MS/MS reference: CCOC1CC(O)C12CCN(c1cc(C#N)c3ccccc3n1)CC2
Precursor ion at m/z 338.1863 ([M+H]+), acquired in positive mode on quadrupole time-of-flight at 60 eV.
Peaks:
- Abundant (>30%): 153.045 [C10H5N2+]	182.072 [C11H8N3+]
- Less abundant (5-30%): 155.061 [C10H7N2+]	77.039 [C6H5+]	196.088 [C12H10N3+]	126.034 [C9H4N+]	170.072 [C10H8N3+]
Collision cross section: 185.9
